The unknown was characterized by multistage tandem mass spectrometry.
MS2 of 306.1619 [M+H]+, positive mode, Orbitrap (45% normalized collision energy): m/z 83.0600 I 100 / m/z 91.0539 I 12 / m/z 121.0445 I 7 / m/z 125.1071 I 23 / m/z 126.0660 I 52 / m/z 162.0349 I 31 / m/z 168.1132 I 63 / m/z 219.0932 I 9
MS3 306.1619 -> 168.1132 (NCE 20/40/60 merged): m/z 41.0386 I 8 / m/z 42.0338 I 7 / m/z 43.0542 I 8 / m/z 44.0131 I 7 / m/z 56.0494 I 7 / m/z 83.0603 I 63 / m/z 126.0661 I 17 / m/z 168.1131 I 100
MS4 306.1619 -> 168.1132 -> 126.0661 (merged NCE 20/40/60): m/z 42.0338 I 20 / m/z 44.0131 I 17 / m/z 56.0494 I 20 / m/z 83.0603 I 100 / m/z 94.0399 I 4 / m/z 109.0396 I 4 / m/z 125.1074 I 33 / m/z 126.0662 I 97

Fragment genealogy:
C16H21FN3O2+ -(C8H7FO)-> C8H14N3O+ -(C3H6)-> C5H8N3O+
Q: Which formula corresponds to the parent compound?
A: C16H20FN3O2
Q: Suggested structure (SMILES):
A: CC(C)c1cc(C(=O)NC(CO)c2ccc(F)cc2)n(C)n1
